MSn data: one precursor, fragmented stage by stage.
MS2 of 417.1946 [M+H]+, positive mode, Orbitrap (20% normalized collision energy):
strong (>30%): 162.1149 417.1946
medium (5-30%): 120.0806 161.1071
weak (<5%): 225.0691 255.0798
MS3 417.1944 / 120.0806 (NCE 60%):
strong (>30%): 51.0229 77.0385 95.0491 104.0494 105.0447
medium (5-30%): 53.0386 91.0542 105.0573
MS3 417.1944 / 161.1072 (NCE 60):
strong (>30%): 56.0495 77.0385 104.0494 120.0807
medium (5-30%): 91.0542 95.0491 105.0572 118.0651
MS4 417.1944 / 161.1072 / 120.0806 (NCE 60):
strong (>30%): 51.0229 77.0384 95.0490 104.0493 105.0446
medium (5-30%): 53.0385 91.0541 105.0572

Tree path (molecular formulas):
C21H29N4O3S+, minus C13H19N3O3S gives C8H10N+
C21H29N4O3S+, minus C11H16N2O3S gives C10H13N2+, minus C2H3N gives C8H10N+
- Candidate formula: C21H28N4O3S
- Substance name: 2-(2-METHYLPROPYL)-7-[(4-PHENYLPIPERAZIN-1-YL)SULFONYL]-1H,2H,3H,4H-PYRROLO[1,2-A]PYRAZIN-1-ONE
- Top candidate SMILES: CC(C)CN1CCn2cc(S(=O)(=O)N3CCN(c4ccccc4)CC3)cc2C1=O
